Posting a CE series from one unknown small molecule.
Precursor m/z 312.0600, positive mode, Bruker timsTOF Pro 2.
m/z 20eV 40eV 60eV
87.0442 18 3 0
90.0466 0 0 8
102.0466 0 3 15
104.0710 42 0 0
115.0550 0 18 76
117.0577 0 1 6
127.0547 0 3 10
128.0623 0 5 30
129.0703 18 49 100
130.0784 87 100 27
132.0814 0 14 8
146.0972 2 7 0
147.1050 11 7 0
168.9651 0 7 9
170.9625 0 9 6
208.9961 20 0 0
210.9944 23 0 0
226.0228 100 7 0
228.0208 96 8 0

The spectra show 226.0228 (C10H13BrN+) as the strongest signal at low energy, with 129.0703 (C10H9+) taking its place at high energy.
Adduct	[M+H]+
Fragments	226.0228 C10H13BrN+; 208.9961 C10H10Br+; 147.1050 C10H13N+; 130.0784 C10H10+; 129.0703 C10H9+; 128.0623 C10H8+; 127.0547 C10H7+; 115.0550 C9H7+
Formula	C14H18BrNO2
Name	N-{[1-(2-bromophenyl)cyclopropyl]methyl}-3-methoxypropanamide
Smiles	COCCC(=O)NCC1(c2ccccc2Br)CC1
